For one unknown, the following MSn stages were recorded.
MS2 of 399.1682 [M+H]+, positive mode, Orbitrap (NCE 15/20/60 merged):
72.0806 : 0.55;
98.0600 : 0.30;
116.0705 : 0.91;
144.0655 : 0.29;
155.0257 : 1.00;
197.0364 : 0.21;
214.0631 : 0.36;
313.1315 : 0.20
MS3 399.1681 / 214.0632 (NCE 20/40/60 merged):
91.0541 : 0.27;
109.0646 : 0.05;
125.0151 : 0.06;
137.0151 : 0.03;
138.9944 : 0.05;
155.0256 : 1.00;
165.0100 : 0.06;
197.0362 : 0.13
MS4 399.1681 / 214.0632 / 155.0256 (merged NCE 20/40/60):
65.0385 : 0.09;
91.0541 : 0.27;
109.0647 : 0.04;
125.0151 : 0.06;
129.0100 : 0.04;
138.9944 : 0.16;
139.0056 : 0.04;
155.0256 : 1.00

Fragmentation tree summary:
C19H28ClN2O5+, minus C9H15NO3 gives C10H13ClNO2+, minus C2H5NO gives C8H8ClO+
1. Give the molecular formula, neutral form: C19H27ClN2O5
2. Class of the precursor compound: Organic acids and derivatives > Peptidomimetics > Hybrid peptides
3. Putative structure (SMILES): c1cc(Cl)ccc1C(CC(=O)OC)NC(=O)C(NC(=O)OC(C)C)C(C)C
4. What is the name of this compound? (S,S)-Valifenalate
